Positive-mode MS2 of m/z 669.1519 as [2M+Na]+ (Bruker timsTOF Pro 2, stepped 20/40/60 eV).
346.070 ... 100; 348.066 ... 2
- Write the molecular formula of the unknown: C13H16F3NO3S
